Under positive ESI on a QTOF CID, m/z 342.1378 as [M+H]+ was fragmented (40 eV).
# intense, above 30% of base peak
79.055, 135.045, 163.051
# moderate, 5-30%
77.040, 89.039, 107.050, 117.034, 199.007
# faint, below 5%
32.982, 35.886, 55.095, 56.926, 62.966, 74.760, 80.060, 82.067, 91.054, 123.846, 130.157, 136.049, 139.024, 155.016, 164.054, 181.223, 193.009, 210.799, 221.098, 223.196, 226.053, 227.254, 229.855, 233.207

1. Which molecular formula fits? C16H23NO5S
2. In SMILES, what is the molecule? c1ccc(CC(=O)O)cc1S(=O)(=O)N1CC(OC(C)(C)CC)C1
